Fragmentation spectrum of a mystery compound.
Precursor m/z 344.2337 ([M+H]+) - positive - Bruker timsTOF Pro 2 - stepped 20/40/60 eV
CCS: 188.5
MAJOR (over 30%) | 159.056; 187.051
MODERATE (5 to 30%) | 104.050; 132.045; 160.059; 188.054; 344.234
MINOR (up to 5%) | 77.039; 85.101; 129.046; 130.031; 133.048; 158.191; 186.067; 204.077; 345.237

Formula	C20H29N3O2
Smiles	CC(C)CCC(NC(=O)Cn1ncc2ccccc2c1=O)C(C)(C)C
